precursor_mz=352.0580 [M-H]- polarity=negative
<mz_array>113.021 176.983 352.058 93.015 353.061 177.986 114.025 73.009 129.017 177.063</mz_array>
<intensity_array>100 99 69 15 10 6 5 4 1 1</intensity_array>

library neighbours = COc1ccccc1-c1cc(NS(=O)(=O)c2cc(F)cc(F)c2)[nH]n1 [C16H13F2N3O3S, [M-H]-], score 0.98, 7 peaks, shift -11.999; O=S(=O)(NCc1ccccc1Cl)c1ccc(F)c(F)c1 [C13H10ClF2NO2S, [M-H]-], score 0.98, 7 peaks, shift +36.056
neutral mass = 353.0646
candidate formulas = C15H13F2N3O3S (+2.0 ppm), C12H18Cl2FN5S (+2.5 ppm), C7H21Cl2N7OS2 (+7.6 ppm), C13H12F5N3OS (+8.9 ppm); 120 CHNOPSFCl formulas within 10 ppm
formula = C15H13F2N3O3S
precursor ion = C15H12F2N3O3S-
smiles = Cc1ccc(-c2n[nH]c(NS(=O)(=O)c3ccc(F)c(F)c3)c2C)o1
name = 3,4-difluoro-N-[4-methyl-3-(5-methylfuran-2-yl)-1H-pyrazol-5-yl]benzene-1-sulfonamide
instrument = Bruker timsTOF Pro 2
collision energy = stepped 20/40/60 eV
ccs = 178.5
